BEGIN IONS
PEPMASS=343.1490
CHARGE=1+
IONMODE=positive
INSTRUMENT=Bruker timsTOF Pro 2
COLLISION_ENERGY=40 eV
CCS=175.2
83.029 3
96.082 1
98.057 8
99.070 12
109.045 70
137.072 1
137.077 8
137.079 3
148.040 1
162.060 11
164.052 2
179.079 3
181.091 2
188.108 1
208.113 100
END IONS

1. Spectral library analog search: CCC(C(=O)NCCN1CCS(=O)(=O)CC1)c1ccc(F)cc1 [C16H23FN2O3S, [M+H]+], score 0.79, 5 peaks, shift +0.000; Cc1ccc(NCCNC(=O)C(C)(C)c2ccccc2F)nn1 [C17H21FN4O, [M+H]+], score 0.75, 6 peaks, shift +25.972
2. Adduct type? [M+H]+
3. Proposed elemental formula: C16H23FN2O3S
4. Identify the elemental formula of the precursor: C16H24FN2O3S+
5. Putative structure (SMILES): CC(Cc1ccccc1F)C(=O)NCCN1CCS(=O)(=O)CC1
